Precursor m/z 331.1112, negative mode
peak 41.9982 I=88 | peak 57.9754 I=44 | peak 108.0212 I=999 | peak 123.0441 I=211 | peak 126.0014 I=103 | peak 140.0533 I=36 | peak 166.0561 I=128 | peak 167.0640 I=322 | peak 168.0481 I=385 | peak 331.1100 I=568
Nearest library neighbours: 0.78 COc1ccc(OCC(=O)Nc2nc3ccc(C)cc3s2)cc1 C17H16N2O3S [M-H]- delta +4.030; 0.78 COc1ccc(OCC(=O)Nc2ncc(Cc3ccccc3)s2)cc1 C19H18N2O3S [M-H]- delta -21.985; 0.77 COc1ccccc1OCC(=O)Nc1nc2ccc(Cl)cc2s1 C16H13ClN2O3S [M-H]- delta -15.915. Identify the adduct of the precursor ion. [M-H]-. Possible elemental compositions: C17H20N2O3S (-3.0 ppm), C11H25ClN2O5S (+3.6 ppm), C17H17F5O (-4.5 ppm); 37 CHNOPSFCl formulas within 5 ppm. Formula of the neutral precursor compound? C17H20N2O3S. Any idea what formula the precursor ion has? C17H19N2O3S-. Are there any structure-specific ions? 41.9982 = cyanate. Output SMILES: COc1ccc(OCC(=O)Nc2nc3c(s2)CC(C)CC3)cc1. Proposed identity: 2-(4-methoxyphenoxy)-N-(6-methyl-4,5,6,7-tetrahydro-1,3-benzothiazol-2-yl)acetamide. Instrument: Orbitrap ID-X, MSn scans merged into one pseudo-MS2. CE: stepped or merged NCE 20/30/40/60.
